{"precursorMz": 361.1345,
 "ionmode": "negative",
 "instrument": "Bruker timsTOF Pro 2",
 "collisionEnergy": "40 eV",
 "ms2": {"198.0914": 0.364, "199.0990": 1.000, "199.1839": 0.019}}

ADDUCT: [M-H]-
FORMULA: C17H22N4O3S
FRAGMENTS: 199.0990 C11H11N4-
SMILES: O=S(=O)(CC1CCCCO1)Nc1ccccc1-c1nc(C2CC2)n[nH]1
